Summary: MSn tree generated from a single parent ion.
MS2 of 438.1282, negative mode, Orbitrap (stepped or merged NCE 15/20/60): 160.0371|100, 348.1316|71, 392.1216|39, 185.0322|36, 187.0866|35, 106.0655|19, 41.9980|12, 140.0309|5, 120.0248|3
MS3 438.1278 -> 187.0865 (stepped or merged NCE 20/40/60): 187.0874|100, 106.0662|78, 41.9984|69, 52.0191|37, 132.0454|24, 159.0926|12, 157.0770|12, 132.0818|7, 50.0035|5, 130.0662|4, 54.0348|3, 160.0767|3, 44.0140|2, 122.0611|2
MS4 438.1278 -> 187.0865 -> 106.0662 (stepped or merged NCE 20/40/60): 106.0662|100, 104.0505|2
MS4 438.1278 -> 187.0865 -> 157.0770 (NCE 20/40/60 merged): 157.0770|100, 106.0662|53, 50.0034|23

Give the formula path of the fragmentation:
C20H19F3N3O5- -(C9H8F3NO4)-> C11H11N2O- -(C4H3NO)-> C7H8N-
C20H19F3N3O5- -(C9H8F3NO4)-> C11H11N2O- -(CH2O)-> C10H9N2-
Precursor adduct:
[M+HCOO]-
Neutral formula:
C19H18F3N3O3
Connectivity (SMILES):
Cc1ccc(N2CC(CNC(=O)Nc3ccccc3C(F)(F)F)OC2=O)cc1
